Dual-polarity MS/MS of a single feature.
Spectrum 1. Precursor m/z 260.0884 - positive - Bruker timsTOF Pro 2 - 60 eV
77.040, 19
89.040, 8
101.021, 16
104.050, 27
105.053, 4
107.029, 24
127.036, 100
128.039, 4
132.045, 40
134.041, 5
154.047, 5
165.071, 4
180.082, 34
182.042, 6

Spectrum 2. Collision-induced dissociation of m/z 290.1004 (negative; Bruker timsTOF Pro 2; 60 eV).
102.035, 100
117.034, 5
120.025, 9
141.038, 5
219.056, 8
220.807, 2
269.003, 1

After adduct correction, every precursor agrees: 291.1073 from 260.0884 as [M+H-CH3OH]+, 291.1077 from 290.1004 as [M-H]-.
Formula	C16H15F2NO2
Fragments	from the [M-H]- precursor, 120.025 C7H3FN-; 117.034 C8H5O-; 102.035 C7H4N-
Smiles	COC(C(=O)Nc1cccc(C(F)F)c1)c1ccccc1
Name	N-[3-(difluoromethyl)phenyl]-2-methoxy-2-phenylacetamide
